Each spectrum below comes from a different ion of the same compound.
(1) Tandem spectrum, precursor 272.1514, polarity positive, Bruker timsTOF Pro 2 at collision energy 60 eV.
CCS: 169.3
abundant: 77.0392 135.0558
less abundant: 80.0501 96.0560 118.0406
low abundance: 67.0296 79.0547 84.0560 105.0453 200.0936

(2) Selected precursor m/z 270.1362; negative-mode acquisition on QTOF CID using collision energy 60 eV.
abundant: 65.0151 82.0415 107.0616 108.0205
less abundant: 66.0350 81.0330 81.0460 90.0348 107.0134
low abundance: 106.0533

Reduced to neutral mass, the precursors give 271.1441 from 272.1514 as [M+H]+; 271.1435 from 270.1362 as [M-H]-.
Which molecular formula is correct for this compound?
C14H17N5O
What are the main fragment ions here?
from the [M-H]- precursor, 108.0205 C4H2N3O-, 107.0616 C6H7N2-, 82.0415 C3H4N3-, 66.0350 C4H4N-, 65.0151 C3HN2-
What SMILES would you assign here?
O=C(Nc1ccnn1CC1CC1)c1cc(C2CC2)[nH]n1
